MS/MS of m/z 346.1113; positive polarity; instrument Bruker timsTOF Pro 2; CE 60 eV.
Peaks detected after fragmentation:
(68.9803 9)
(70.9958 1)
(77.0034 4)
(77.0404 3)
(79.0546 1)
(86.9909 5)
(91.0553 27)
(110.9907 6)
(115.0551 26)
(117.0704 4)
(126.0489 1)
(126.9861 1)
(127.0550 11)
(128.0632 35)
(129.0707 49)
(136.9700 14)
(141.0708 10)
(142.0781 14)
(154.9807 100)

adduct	[M+H]+
neutral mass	345.1035
formula	C18H19NO4S
precursor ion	C18H20NO4S+
smiles	O=C(O)c1csc(C(=O)NCC2(CO)CCC2c2ccccc2)c1
